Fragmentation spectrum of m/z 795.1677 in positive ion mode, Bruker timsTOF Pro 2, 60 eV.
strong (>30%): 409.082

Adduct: [2M+Na]+
Formula: C17H17F3N2O3S
